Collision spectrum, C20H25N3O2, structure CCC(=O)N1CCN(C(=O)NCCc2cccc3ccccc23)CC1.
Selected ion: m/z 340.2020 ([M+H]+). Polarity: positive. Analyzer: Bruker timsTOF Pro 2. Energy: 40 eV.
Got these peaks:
<peaks>
70.0654 = 0.03;
71.0608 = 0.03;
87.0918 = 1.00;
100.0756 = 0.05;
113.0710 = 0.25;
126.0920 = 0.03;
143.1181 = 0.13;
153.0697 = 0.02;
155.0857 = 0.12
</peaks>
Ion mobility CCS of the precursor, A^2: 177.8
